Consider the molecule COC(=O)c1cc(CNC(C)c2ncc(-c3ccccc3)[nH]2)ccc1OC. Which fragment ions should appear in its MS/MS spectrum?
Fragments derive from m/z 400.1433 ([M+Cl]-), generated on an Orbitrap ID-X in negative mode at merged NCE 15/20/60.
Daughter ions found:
- big peaks: 169.076, 364.165
- mid-size peaks: 143.060, 171.091, 178.049
